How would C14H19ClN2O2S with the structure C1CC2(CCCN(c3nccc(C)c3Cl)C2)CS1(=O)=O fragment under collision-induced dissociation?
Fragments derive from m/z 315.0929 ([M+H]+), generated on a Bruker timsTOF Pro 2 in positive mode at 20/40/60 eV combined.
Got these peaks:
M/Z,Relative intensity,ion
79.054,8,C6H7+
143.037,7,C6H8ClN2+
155.038,24,C7H8ClN2+
193.053,7,C10H10ClN2+
207.069,11,C11H12ClN2+
215.155,7,C14H19N2+
315.093,100,C14H20ClN2O2S+
